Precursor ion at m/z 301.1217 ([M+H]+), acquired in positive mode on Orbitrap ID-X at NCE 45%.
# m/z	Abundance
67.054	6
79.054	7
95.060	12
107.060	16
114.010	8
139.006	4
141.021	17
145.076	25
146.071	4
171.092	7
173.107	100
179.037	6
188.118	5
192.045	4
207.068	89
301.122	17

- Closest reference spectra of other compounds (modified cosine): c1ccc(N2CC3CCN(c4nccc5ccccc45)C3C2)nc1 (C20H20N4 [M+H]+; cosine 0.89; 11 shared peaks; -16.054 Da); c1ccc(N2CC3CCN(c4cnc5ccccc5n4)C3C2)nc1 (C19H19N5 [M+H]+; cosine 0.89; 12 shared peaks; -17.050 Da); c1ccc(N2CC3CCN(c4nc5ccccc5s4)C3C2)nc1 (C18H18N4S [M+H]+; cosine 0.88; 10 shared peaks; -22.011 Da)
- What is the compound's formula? C16H17ClN4
- Peak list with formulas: 207.068 C11H12ClN2+, 173.107 C11H13N2+, 145.076 C9H9N2+
- Which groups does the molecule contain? pyridine; pyrrolidine; aryl chloride
- Compound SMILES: N1(c2ccncc2Cl)CCC2CN(c3ccccn3)CC21
- What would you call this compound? 3-chloro-4-[5-(pyridin-2-yl)-octahydropyrrolo[3,4-b]pyrrol-1-yl]pyridine
